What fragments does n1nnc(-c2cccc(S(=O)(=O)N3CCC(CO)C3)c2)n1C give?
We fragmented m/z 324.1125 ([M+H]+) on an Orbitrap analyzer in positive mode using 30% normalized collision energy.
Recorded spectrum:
82.0649:13[C5H8N+] 84.0806:10[C5H10N+] 100.0755:26[C5H10NO+] 131.0602:44 149.0707:100 195.0220:12 249.0690:18 281.0952:44
